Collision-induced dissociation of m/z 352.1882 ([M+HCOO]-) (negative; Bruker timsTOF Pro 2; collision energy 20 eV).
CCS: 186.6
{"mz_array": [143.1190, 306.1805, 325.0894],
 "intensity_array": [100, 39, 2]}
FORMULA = C16H25N3O3
FRAGMENTS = 306.1805 C16H24N3O3-, 143.1190 C7H15N2O-
NEUTRAL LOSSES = CH2O2 (formic acid from the adduct) to 306.1805
GROUPS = amide, methoxy, urea, benzene ring
SMILES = CNC(=O)C(CC(C)C)NC(=O)NCc1ccccc1OC
NAME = 2-({[(2-methoxyphenyl)methyl]carbamoyl}amino)-N,4-dimethylpentanamide
